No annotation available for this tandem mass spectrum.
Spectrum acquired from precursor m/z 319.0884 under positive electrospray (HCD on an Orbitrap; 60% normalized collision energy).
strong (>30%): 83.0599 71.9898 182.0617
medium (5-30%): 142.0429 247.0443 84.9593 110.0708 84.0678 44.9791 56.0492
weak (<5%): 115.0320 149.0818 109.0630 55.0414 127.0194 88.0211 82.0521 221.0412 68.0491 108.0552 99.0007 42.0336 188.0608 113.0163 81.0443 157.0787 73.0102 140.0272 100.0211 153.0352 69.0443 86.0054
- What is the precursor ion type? [M+H]+
- State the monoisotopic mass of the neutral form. 318.0820
- Composition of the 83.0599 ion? C4H7N2+
- What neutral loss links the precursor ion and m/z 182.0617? C4H9O3S
- What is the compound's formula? C11H18N4O3S2
- Annotated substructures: methoxy; sulfonamide; piperazine
- Give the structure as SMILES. COCc1nsc(N2CCN(S(=O)(=O)C3CC3)CC2)n1
